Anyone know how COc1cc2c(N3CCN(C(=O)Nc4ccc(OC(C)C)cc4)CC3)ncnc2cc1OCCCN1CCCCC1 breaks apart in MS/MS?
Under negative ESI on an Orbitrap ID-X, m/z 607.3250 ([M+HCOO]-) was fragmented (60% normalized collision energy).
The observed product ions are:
- S, >30%: 188.046 [C9H6N3O2-]	202.062 [C10H8N3O2-]	313.167 [C17H21N4O2-]
- M, 5-30%: 300.159	174.030	189.054 [C9H7N3O2-]	187.038
